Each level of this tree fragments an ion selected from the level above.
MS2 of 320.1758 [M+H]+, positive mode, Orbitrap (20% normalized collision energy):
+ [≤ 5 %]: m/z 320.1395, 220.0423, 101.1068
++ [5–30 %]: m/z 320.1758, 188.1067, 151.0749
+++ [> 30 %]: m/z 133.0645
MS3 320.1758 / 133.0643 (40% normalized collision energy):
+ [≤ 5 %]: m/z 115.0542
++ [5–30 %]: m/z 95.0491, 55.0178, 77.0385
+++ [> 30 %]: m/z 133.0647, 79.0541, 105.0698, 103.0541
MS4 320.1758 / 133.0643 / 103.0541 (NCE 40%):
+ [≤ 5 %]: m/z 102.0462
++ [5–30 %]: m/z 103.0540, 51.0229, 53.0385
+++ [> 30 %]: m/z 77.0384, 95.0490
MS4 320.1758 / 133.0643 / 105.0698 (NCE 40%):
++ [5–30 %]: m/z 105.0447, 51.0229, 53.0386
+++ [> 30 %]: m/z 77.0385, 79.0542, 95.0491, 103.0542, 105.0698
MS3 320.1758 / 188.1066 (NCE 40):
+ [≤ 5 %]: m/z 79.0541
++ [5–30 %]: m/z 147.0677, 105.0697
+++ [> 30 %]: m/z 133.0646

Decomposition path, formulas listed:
C20H22N3O+, minus C11H13N3 gives C9H9O+, minus CH2O gives C8H7+
C20H22N3O+, minus C11H13N3 gives C9H9O+, minus CO gives C8H9+
C20H22N3O+, minus C8H8N2 gives C12H14NO+
formula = C20H21N3O
smiles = Cc1nc2ccccc2n1C1CN(Cc2ccc3c(c2)CCO3)C1
